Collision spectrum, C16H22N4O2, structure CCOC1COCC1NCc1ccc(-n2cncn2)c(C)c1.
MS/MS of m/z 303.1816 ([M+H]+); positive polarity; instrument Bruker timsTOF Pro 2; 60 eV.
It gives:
Mass, RelativeIntensity
91.055, 100
117.058, 85
118.065, 67
116.050, 15
102.034, 5
89.039, 5
90.047, 5
Ion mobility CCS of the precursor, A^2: 182.5
